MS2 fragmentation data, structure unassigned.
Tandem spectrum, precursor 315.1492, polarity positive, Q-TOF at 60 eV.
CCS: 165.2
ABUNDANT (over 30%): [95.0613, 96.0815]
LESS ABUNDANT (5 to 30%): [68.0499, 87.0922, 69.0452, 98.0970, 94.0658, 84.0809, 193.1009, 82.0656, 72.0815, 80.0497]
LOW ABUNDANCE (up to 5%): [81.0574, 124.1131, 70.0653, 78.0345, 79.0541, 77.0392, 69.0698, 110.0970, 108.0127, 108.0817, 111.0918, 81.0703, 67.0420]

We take [M+H]+, so the intact neutral weighs 315.1492 - 1.0073 = 314.1419 Da.
Accurate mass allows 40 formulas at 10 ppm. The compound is C13H22N4O3S (+2.1 ppm, 5 rings plus double bonds).
Main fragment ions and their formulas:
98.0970 C6H12N+, loss of C7H11N3O3S
96.0815 C6H10N+, loss of C7H13N3O3S
95.0613 C5H7N2+, loss of C8H16N2O3S
94.0658 C6H8N+, loss of C7H15N3O3S
84.0809 C5H10N+, loss of C8H13N3O3S; tetrahydropyridinium (piperidine type)
69.0452 C3H5N2+, loss of C10H18N2O3S
68.0499 C4H6N+, loss of C9H17N3O3S
Substructures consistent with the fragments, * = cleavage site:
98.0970 *CC1CCCN(*)C1
96.0815 *CC1CCCN(*)C1
95.0613 *C(C)n1cccn1
94.0658 *CC1CCCN(*)C1
The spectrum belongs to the C13H22N4O3S compound CC(C(=O)N1CCCC(CNS(C)(=O)=O)C1)n1cccn1.
